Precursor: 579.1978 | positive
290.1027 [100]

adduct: [2M+H]+
neutral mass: 289.0950
formula: C15H15NO5
precursor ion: C30H31N2O10+
fragments: 290.1027 C15H16NO5+
instrument: Bruker timsTOF Pro 2
collision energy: 20 eV
ccs: 217.7
